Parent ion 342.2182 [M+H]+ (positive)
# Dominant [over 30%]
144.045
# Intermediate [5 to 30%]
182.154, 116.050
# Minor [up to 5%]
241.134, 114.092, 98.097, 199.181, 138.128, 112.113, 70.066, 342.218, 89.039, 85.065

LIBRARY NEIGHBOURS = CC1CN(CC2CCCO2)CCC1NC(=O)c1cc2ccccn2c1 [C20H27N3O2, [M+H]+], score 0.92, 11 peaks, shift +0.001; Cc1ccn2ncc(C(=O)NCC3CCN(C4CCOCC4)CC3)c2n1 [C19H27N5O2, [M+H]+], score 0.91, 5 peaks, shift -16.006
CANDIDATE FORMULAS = C15H30F3N3S (-1.0 ppm), C20H27N3O2 (+1.7 ppm), C17H31ClF3N (+3.5 ppm), C15H27F4N3O (+5.6 ppm); 28 CHNOPSFCl formulas within 10 ppm
FORMULA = C20H27N3O2
PRECURSOR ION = C20H28N3O2+
FRAGMENTS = 182.154 C11H20NO+; 144.045 C9H6NO+; 116.050 C8H6N+
SMILES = CC1CN(CC2CCCO2)CCC1NC(=O)c1ccc2cc[nH]c2c1
INSTRUMENT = Bruker timsTOF Pro 2
COLLISION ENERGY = 40 eV
CCS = 190.0
